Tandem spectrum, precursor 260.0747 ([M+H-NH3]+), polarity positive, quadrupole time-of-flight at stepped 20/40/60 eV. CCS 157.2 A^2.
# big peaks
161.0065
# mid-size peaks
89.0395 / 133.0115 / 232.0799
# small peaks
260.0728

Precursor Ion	C14H14NO2S+
Fragments	232.0799 C13H14NOS+, 161.0065 C9H5OS+, 133.0115 C8H5S+
Formula	C14H16N2O2S
Rdbe	8
Groups	amide; benzene ring; thiophene
Smiles	CC(C)(CNC(=O)c1cc2ccccc2s1)C(N)=O
Name	3-[(1-benzothiophen-2-yl)formamido]-2,2-dimethylpropanamide
